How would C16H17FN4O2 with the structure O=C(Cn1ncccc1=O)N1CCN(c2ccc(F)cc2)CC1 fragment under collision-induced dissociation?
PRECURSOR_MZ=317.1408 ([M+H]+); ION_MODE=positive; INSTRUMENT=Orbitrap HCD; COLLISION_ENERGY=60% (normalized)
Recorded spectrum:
w [up to 5%]: 44.0493; 54.0335; 136.0555; 179.0979
m [5 to 30%]: 181.1135; 137.0343; 81.0443
s [over 30%]: 109.0393; 97.0392; 127.0499; 138.0711
